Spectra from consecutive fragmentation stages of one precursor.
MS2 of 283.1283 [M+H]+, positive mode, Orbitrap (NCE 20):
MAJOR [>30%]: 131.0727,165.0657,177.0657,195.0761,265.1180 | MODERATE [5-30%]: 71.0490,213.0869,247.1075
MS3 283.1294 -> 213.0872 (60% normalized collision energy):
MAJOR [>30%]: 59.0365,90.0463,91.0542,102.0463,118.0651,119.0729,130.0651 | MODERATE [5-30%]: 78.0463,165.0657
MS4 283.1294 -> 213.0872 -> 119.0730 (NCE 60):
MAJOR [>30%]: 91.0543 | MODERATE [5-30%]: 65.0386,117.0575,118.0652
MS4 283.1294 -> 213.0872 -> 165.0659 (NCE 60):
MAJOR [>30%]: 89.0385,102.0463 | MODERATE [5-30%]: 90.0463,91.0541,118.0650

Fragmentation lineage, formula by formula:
C13H19N2O5+ -(C4H6O)-> C9H13N2O4+ -(CH4NO4)-> C8H9N+
C13H19N2O5+ -(C4H6O)-> C9H13N2O4+ -(CH4O2)-> C8H9N2O2+
formula	C13H18N2O5
class	Benzenoids / Benzene and substituted derivatives
smiles	CC(C)C(=O)NC(CO)C(O)c1ccc([N+](=O)[O-])cc1
name	Corynecin III
